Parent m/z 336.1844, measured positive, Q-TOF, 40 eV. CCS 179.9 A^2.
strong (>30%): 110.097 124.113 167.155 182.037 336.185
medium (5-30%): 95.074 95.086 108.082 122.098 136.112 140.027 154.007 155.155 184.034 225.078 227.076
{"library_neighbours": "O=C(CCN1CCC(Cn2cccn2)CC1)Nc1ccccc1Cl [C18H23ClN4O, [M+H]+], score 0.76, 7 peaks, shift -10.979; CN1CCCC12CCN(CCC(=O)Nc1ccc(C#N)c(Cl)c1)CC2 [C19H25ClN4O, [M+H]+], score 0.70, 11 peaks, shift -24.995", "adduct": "[M+H]+", "formula": "C18H26ClN3O", "smiles": "C1N(C)CC2(C)CN(CCC(=O)Nc3ccc(Cl)cc3)CC12C"}
